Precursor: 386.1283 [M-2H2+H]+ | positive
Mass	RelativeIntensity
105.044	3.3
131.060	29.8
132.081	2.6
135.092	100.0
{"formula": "C18H23N5O3S", "rdbe": "10", "smiles": "CN(Cc1cn2c(n1)CCCC2)S(=O)(=O)c1ccc2c(c1)n(C)c(=O)n2C", "instrument": "Bruker timsTOF Pro 2", "collision_energy": "40 eV", "ccs": "195.2"}
